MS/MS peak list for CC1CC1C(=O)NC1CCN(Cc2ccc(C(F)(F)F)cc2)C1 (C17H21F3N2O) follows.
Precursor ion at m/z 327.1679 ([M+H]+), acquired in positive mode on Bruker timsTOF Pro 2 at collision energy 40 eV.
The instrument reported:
Dominant, over 30%:
83.049 [C5H7O+],159.042 [C8H6F3+],228.100 [C12H13F3N+]
Intermediate, 5 to 30%:
245.126 [C12H16F3N2+]
Minor, up to 5%:
109.045 [C7H6F+],188.068 [C9H9F3N+],226.083 [C12H11F3N+],243.111 [C12H14F3N2+],327.169 [C17H22F3N2O+]
CCS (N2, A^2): 177.6
